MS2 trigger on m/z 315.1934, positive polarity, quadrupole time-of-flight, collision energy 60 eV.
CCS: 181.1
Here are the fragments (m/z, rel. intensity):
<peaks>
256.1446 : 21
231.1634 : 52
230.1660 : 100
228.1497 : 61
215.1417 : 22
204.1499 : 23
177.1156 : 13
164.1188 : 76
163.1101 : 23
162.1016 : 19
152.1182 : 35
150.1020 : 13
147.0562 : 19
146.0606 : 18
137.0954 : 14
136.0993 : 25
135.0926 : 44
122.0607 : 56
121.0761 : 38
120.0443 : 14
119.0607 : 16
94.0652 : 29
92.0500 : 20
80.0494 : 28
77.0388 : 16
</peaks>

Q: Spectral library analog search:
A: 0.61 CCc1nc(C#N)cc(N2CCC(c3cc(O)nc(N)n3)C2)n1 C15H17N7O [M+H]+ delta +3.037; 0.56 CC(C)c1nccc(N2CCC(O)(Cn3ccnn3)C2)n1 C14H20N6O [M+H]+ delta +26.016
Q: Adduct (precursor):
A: [M+H]+
Q: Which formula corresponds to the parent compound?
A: C16H22N6O
Q: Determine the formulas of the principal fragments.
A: 204.1499 C12H18N3+; 164.1188 C9H14N3+; 152.1182 C8H14N3+; 147.0562 C8H7N2O+; 136.0993 C8H12N2+; 135.0926 C8H11N2+; 121.0761 C7H9N2+; 92.0500 C6H6N+
Q: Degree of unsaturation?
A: 9
Q: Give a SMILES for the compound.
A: CCc1cc(N2CCC(c3cc(O)nc(N)n3)C2)nc(CC)n1
